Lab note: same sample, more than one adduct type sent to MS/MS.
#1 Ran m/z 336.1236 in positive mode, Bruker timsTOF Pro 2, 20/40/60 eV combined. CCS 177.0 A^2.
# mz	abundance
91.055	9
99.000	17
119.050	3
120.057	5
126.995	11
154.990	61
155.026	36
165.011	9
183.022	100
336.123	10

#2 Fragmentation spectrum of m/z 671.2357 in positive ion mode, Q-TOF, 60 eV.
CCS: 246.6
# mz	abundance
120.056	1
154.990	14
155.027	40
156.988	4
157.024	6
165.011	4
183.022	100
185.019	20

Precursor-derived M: 335.1163 from 336.1236 as [M+H]+, 335.1142 from 671.2357 as [2M+H]+.
Question: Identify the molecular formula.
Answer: C15H18ClN5O2
Question: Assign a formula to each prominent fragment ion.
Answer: from the [M+H]+ precursor, 183.022 C9H8ClO2+; 155.026 C8H8ClO+; 154.990 C7H4ClO2+; 126.995 C6H4ClO+; 99.000 C5H4Cl+
Question: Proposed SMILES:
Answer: c1cc(Cl)cc(OCC)c1C(=O)N1CCCC(c2nn[nH]n2)C1
